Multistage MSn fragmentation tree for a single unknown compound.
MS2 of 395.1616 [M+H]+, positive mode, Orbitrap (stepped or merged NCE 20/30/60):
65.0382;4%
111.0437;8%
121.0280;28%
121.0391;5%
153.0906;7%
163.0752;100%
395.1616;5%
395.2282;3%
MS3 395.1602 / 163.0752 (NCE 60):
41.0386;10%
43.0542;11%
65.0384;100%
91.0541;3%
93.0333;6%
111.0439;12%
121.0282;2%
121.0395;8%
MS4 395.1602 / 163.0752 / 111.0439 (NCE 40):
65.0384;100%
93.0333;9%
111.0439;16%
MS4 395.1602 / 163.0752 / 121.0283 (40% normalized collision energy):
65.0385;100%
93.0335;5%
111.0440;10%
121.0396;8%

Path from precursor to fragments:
C22H23N2O5+, minus C12H12N2O3 gives C10H11O2+, minus C4H4 gives C6H7O2+
C22H23N2O5+, minus C12H12N2O3 gives C10H11O2+, minus C3H6 gives C7H5O2+
Formula: C22H22N2O5
Smiles: CCCOc1cccc(C(=O)Nc2cc(NC(=O)c3ccco3)ccc2OC)c1
Name: N-{4-methoxy-3-[(3-propoxybenzoyl)amino]phenyl}-2-furamide
